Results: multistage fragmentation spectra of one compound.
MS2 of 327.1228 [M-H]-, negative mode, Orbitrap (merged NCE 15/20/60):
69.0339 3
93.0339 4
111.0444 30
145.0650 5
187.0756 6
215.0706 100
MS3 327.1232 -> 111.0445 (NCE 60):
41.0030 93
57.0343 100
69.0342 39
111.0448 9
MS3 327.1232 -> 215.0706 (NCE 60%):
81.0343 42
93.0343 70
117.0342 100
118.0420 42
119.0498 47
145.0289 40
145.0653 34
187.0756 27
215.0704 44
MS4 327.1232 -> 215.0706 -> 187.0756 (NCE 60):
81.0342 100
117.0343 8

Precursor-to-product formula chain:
C19H19O5- -(C13H12O3)-> C6H7O2-
C19H19O5- -(C6H8O2)-> C13H11O3- -(CO)-> C12H11O2-
Top-ranked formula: C19H20O5
Deduced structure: O=C1CCCC(O)=C1C(C1=C(O)CCCC1=O)c1ccc(O)cc1
